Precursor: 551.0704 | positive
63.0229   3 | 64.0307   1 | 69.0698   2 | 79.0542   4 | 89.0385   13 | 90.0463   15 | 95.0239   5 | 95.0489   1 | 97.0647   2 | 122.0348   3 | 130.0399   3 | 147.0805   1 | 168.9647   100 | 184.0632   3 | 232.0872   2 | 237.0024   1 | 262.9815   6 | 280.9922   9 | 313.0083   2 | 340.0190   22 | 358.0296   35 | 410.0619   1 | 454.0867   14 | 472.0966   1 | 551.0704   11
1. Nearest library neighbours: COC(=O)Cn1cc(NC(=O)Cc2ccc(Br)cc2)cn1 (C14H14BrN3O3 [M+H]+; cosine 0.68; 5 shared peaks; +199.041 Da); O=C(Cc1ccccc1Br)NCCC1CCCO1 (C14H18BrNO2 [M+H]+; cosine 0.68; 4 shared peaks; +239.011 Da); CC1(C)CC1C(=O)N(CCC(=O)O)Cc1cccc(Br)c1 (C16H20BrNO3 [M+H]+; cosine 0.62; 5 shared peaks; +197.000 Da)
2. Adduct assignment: [M+H]+
3. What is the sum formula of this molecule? C21H23BrN6O5S
4. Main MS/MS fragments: 454.0867 C21H21BrN5O2+; 358.0296 C15H13BrN5O+; 340.0190 C15H11BrN5+; 262.9815 C11H8BrN2O+; 168.9647 C7H6Br+; 95.0239 C4H3N2O+; 90.0463 C7H6+; 89.0385 C7H5+
5. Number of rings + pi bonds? 13
6. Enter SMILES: NS(=O)(=O)OCC1CC(Nc2ncncc2C(=O)c2ccn(Cc3cccc(Br)c3)n2)CC1O
7. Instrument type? Orbitrap ID-X, MSn scans merged into one pseudo-MS2
8. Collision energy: stepped or merged NCE 20/40/45/60
